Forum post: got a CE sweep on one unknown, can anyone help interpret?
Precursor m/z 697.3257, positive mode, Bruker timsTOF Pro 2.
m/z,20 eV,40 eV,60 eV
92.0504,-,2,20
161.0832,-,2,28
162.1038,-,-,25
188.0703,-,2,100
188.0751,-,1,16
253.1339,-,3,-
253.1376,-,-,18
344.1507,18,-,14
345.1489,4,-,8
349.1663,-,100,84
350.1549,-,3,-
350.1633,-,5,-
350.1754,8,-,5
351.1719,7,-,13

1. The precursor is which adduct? [2M+H]+
2. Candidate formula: C20H20N4O2
3. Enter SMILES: CCOc1ccc2cc(C(=O)N(CCC#N)Cc3cccnc3)[nH]c2c1
